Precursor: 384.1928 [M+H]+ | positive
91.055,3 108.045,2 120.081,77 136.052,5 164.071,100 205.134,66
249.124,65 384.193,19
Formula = C21H25N3O4
Fragments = 249.124 C13H17N2O3+, 205.134 C12H17N2O+, 164.071 C9H10NO2+, 136.052 C6H6N3O+, 120.081 C8H10N+
Smiles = CCN(CC(=O)Nc1ccc(C)cc1)CC(=O)Nc1ccc2c(c1)OCCO2
Instrument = Bruker timsTOF Pro 2
Collision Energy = 20/40/60 eV combined
Ccs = 199.8
